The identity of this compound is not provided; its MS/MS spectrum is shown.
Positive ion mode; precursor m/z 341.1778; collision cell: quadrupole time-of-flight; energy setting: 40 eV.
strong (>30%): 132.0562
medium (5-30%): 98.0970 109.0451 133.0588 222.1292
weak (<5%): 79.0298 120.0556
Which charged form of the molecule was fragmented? [M+H]+. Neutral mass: 340.1699. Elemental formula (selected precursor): C19H22FN4O+. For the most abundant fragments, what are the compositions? 222.1292 C13H17FNO+; 109.0451 C7H6F+; 98.0970 C6H12N+. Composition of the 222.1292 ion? C13H17FNO+. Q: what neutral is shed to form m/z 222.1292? C6H5N3. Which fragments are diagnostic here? 109.0451 = fluorobenzyl. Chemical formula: C19H21FN4O. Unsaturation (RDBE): 11. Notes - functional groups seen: tertiary amine; benzene ring; piperidine; imidazole; aryl fluoride. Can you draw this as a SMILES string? Fc1ccccc1COC1CCCN(Cc2cnc3cnccn23)C1.
